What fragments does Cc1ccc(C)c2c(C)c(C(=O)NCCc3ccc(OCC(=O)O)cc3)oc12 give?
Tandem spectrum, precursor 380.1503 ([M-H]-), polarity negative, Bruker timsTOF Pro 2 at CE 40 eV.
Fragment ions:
146.061|6 <C9H8NO->
157.065|4 <C11H9O->
159.082|96 <C11H11O->
162.056|39 <C9H8NO2->
202.088|30 <C12H12NO2->
322.146|100 <C20H20NO3->
CCS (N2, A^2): 196.5
